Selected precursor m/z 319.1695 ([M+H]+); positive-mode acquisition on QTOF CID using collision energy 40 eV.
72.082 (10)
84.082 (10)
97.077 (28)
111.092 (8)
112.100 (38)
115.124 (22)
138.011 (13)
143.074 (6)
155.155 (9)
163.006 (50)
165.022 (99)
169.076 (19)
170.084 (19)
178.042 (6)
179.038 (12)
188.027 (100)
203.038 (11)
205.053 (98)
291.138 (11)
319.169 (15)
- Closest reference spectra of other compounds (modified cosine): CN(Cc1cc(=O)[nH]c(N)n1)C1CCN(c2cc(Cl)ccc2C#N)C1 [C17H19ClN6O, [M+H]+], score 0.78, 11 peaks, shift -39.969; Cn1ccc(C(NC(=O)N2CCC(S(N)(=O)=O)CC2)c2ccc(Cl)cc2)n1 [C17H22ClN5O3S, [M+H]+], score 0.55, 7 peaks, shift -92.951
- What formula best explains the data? C17H23ClN4
- Annotate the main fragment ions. 205.053 C11H10ClN2+, 188.027 C11H7ClN+, 165.022 C8H6ClN2+, 163.006 C8H4ClN2+, 112.100 C6H12N2+
- SMILES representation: N1(CC)CCN(C2CCN(c3cc(Cl)ccc3C#N)C2)CC1
